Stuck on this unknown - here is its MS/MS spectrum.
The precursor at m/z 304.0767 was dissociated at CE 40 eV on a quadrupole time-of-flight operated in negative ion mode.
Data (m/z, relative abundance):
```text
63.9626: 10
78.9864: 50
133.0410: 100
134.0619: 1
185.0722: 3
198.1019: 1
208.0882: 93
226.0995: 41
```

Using [M-H]-, the arithmetic 304.0767 + 1.0073 gives 305.0840 Da for M.
Tolerance 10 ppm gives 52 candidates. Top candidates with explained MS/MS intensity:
C14H15N3O3S +1.8 ppm, 100%
C12H20NO4PS -3.6 ppm, 100%
C13H20ClNO3S -4.1 ppm, 100%
Tie-break: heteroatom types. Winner C14H15N3O3S (+1.8 ppm, RDBE 9); runner-up C12H20NO4PS needs more element kinds.
Taking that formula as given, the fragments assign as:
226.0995 C13H12N3O-, loss of CH2O2S
208.0882 C13H10N3-, loss of CH4O3S
133.0410 C7H5N2O-, loss of C7H9NO2S
78.9864 CH3O2S-, loss of C13H11N3O
63.9626 O2S-, loss of C14H14N3O
Fragment-to-structure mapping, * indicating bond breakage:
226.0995 *Nc1ccccc1NC(=O)c1cccc(C)n1
133.0410 *NC(=O)c1cccc(C)n1
78.9864 *S(C)(=O)=O
The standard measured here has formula C14H15N3O3S and structure Cc1cccc(C(=O)Nc2ccccc2NS(C)(=O)=O)n1.
